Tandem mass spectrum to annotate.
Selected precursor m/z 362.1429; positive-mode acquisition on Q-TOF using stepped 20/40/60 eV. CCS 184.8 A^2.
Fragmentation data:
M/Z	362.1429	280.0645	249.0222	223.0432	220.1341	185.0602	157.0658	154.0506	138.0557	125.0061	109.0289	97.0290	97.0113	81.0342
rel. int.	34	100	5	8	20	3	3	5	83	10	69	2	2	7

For [M+H]+ the neutral molecule weighs 362.1429 - 1.0073 = 361.1356.
Of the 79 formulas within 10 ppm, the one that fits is C19H23NO4S (+2.3 ppm, RDBE 9).
Main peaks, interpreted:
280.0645 C13H14NO4S+, loss of C6H10
223.0432 C11H11O3S+, loss of C8H13NO
220.1341 C13H18NO2+, loss of C6H6O2S
138.0557 C7H8NO2+, loss of C12H16O2S
125.0061 C6H5OS+, loss of C13H19NO3
109.0289 C6H5O2+, loss of C13H19NO2S
81.0342 C5H5O+, loss of C14H19NO3S
With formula C19H23NO4S, the structure that explains the spectrum is c1cccc(S(=O)(=O)Cc2ccoc2C(=O)N(C)C2CCCCC2)c1.
